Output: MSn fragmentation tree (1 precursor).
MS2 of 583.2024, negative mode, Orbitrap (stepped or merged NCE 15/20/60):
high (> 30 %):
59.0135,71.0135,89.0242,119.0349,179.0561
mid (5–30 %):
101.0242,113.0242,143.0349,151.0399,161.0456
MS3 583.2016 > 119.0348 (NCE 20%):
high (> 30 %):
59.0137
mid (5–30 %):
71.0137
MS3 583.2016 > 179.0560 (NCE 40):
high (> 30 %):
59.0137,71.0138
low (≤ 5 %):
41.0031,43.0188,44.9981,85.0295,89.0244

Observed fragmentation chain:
C27H35O14- -(C23H28O10)-> C4H7O4-
C27H35O14- -(C21H24O8)-> C6H11O6-
What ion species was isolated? [M+HCOO]-. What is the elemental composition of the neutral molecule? C26H34O12. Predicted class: Lignans, neolignans and related compounds / Lignan glycosides. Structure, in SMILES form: COc1cc(C2OCC(C(OC3OC(CO)C(O)C(O)C3O)c3ccc(O)c(OC)c3)C2CO)ccc1O. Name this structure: Tanegoside (Not validated).
